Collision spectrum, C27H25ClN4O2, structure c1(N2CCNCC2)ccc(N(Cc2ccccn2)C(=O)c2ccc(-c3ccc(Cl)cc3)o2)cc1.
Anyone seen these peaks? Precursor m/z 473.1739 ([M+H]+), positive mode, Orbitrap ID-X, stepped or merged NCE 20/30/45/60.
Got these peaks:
119.060 | 49 "C7H7N2+" / 136.076 | 60 / 147.092 | 55 "C9H11N2+" / 149.015 | 540 "C9H6Cl+" / 161.071 | 999 / 176.118 | 88 "C10H14N3+" / 202.098 | 26 "C11H12N3O+" / 203.105 | 250 / 205.005 | 488 "C11H6ClO2+" / 211.111 | 27 / 226.134 | 952 "C14H16N3+" / 267.160 | 29 "C16H19N4+" / 268.169 | 518 / 295.156 | 729 "C17H19N4O+" / 339.089 | 542 "C19H16ClN2O2+" / 381.124 | 358 "C21H20ClN3O2+" / 473.174 | 227 "C27H26ClN4O2+"
